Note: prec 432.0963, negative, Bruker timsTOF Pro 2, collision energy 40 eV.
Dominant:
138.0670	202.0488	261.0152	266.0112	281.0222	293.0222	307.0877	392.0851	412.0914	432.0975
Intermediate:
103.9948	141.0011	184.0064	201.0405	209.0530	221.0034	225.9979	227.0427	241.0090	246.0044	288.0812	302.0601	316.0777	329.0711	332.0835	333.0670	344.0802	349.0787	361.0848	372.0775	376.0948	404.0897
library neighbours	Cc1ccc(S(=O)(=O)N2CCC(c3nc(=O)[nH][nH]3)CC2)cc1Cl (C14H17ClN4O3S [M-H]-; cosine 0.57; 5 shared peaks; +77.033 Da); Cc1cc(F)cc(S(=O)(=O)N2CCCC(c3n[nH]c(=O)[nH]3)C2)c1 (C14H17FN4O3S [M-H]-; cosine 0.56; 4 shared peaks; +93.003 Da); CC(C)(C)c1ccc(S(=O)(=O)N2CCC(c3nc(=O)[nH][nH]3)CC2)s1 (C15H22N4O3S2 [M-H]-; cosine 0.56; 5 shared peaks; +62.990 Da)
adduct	[M-H]-
candidate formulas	C16H18F3N5O4S (+1.0 ppm), C19H15ClF3N7 (+1.4 ppm), C13H26Cl2N5O5P (-3.0 ppm), C19H25Cl2NO6 (-5.3 ppm), C21H18ClF2N3O3 (+7.2 ppm); 258 CHNOPSFCl formulas within 10 ppm
formula	C16H18F3N5O4S
precursor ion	C16H17F3N5O4S-
smiles	O=C(NCC(F)(F)F)c1cccc(S(=O)(=O)N2CCCC(c3nc(=O)[nH][nH]3)C2)c1
